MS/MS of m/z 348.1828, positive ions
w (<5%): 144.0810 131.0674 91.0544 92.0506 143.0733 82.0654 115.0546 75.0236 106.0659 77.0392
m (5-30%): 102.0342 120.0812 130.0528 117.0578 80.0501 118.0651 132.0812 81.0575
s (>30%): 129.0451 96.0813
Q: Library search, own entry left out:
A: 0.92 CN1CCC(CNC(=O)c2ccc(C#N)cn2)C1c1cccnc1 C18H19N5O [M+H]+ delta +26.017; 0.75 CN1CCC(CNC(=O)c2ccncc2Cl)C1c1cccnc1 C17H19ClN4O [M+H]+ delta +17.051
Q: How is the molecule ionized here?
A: [M+H]+
Q: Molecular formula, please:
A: C20H21N5O
Q: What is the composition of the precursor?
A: C20H22N5O+
Q: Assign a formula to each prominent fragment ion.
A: 130.0528 C8H6N2+; 129.0451 C8H5N2+; 120.0812 C8H10N+; 118.0651 C8H8N+; 117.0578 C8H7N+; 102.0342 C7H4N+; 96.0813 C6H10N+; 80.0501 C5H6N+
Q: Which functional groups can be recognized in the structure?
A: amide; tertiary amine; benzene ring; pyridine; pyrrolidine
Q: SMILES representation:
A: CN1CCC(CNC(=O)c2cnc3ccccc3n2)C1c1cccnc1
Q: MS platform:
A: Bruker timsTOF Pro 2
Q: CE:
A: 60 eV
Q: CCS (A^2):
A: 190.1
